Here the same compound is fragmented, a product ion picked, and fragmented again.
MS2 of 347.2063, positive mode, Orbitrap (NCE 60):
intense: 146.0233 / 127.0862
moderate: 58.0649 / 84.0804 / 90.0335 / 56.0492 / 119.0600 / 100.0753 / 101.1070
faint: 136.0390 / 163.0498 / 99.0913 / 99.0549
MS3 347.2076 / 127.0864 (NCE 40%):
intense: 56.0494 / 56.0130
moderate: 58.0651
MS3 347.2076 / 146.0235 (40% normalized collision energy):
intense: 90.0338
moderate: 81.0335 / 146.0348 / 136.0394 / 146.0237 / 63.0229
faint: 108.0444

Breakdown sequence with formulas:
C18H27N4O3+, minus C12H16N2O2 gives C6H11N2O+
C18H27N4O3+, minus C10H23N3O gives C8H4NO2+
Adduct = [M+H]+
Formula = C18H26N4O3
Smiles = CC(=O)N1CCCN(C(=O)Nc2ccc(C(=O)NC(C)C)cc2)CC1
